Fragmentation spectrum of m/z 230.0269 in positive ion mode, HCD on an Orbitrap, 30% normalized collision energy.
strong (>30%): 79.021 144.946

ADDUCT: [M+H-H2O]+
NEUTRAL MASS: 247.0303
PRECURSOR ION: C12H8NO2S+
FORMULA: C12H9NO3S
RDBE: 9
GROUPS: carboxylic acid, amide, benzene ring, thiophene
SMILES: c1ccsc1C(=O)Nc1cccc(C(=O)O)c1
